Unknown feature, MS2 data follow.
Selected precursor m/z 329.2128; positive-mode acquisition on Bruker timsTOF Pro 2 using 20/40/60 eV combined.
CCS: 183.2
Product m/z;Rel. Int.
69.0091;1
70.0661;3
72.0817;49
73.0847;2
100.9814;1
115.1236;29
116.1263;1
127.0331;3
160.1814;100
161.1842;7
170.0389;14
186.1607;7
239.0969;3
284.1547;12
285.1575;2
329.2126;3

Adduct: [M+H]+
Neutral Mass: 328.2045
Precursor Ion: C14H29N6OS+
Fragments: 284.1547 C12H22N5OS+, 186.1607 C9H20N3O+, 170.0389 C6H8N3OS+, 160.1814 C8H22N3+, 115.1236 C6H15N2+, 72.0817 C4H10N+
Neutral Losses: C2H7N (dimethylamine or ethylamine) to 284.1547
Formula: C14H28N6OS
Rdbe: 4
Groups: tertiary amine; urea
Smiles: CC(C)c1nnc(NC(=O)N(CCN(C)C)CCN(C)C)s1
Name: 3,3-bis[2-(dimethylamino)ethyl]-1-[5-(propan-2-yl)-1,3,4-thiadiazol-2-yl]urea
